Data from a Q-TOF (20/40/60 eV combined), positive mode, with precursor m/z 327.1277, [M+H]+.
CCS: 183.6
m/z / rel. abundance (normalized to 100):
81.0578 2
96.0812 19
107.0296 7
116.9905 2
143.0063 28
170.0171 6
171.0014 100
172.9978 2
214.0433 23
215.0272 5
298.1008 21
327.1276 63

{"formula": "C16H20ClFN2O2", "fragments": "214.0433 C10H10ClFNO+; 171.0014 C8H5ClFO+; 143.0063 C7H5ClF+", "smiles": "Cc1ccc(C(=O)N2CCOC3(CCNCC3)C2)c(F)c1Cl"}
